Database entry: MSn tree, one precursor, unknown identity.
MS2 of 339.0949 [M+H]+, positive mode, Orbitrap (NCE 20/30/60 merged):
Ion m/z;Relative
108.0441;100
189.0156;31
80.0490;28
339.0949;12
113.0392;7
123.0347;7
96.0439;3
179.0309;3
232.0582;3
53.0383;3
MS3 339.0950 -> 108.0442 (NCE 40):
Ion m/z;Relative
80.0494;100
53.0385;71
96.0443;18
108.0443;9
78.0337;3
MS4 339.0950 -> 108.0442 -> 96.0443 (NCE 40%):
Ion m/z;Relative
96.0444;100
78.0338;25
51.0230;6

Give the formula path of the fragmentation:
C16H14F3N2O3+ -(C10H8F3NO2)-> C6H6NO+ -(C)-> C5H6NO+
Write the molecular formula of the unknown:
C16H13F3N2O3
Give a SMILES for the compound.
O1CCN(C(=O)c2ccc(OC(F)(F)F)cc2)Cc2cccnc21
